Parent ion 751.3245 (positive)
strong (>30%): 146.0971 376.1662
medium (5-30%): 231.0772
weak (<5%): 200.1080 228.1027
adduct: [2M+H]+
formula: C22H21N3O3
fragments: 376.1662 C22H22N3O3+; 231.0772 C12H11N2O3+; 146.0971 C10H12N+
smiles: O=C1CN(C(=O)C2CC(=O)N(c3ccc4c(c3)CCC4)C2)c2ccccc2N1
instrument: Bruker timsTOF Pro 2
collision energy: stepped 20/40/60 eV
ccs: 264.0
